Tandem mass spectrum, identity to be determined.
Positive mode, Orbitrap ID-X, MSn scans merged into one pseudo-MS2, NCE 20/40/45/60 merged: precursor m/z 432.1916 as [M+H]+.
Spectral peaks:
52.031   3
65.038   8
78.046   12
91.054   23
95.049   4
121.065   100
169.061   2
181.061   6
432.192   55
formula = C25H25N3O4
smiles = COc1cccc(COc2cn(C)c(C(=O)NCCc3c[nH]c4ccccc34)cc2=O)c1
